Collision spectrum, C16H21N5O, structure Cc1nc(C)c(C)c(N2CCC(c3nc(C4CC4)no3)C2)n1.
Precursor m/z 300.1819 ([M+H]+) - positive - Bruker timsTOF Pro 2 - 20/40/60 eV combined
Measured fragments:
mass/charge | Relative intensity
68.050 | 0.04
77.039 | 0.06
79.054 | 0.04
80.050 | 0.04
84.081 | 0.06
96.081 | 0.21
107.049 | 0.16
109.077 | 0.07
113.108 | 0.04
121.076 | 0.06
150.103 | 0.66
162.103 | 0.03
168.139 | 0.03
190.134 | 0.11
197.165 | 0.36
200.119 | 0.03
218.129 | 0.14
233.140 | 0.03
300.183 | 1.00
Collision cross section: 175.0
